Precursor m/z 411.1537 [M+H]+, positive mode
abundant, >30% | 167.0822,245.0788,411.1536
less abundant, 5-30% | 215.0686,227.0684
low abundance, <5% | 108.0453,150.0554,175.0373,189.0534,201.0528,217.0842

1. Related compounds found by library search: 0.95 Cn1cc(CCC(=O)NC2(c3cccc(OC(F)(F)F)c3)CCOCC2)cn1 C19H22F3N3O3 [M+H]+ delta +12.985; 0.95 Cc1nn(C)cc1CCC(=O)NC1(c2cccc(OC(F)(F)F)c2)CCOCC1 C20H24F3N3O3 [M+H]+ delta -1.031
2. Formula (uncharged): C20H21F3N2O4
3. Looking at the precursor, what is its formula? C20H22F3N2O4+
4. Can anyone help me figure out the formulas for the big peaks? 245.0788 C12H12F3O2+, 227.0684 C12H10F3O+, 215.0686 C11H10F3O+
5. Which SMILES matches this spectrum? O=C(CCc1ccc(=O)[nH]c1)NC1(c2cccc(OC(F)(F)F)c2)CCOCC1
6. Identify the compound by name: 3-(6-oxo-1,6-dihydropyridin-3-yl)-N-{4-[3-(trifluoromethoxy)phenyl]oxan-4-yl}propanamide
7. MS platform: Bruker timsTOF Pro 2
8. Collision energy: 20 eV
